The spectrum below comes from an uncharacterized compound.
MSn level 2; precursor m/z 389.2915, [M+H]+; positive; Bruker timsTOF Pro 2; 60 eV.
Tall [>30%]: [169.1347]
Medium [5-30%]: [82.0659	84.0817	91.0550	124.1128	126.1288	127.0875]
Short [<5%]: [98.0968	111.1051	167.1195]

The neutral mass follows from [M+H]+ as 389.2915 - 1.0073 = 388.2842 Da.
A 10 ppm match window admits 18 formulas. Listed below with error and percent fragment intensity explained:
C22H36N4O2 +1.0 ppm, 100%
C19H37FN4O3 -1.9 ppm, 88%
C20H41N2O3P -3.2 ppm, 88%
C15H33FN10O +5.0 ppm, 100%
Coverage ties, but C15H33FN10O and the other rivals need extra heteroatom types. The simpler C22H36N4O2 is right (+1.0 ppm; RDBE 7).
Fragment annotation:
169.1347 C9H17N2O+, loss of C13H20N2O
127.0875 C6H11N2O+, loss of C16H26N2O
126.1288 C8H16N+, loss of C14H21N3O2
124.1128 C8H14N+, loss of C14H23N3O2
91.0550 C7H7+, loss of C15H30N4O2; benzyl/tropylium
84.0817 C5H10N+, loss of C17H27N3O2
82.0659 C5H8N+, loss of C17H29N3O2
Annotation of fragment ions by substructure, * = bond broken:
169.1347 *C(=O)NCC1CCN(CCC)C1
126.1288 *CC1CCN(CCC)C1
124.1128 *CC1CCN(CCC)C1
91.0550 *Cc1ccccc1
With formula C22H36N4O2, the structure that explains the spectrum is CCCN1CCC(CNC(=O)N(C)CC2(O)CCN(Cc3ccccc3)C2)C1.
